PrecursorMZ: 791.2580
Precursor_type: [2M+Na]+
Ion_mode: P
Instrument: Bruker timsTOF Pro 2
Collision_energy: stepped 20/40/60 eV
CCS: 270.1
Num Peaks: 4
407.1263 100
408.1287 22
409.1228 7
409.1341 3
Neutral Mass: 384.1355
Formula: C17H24N2O6S
Precursor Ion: C34H48N4NaO12S2+
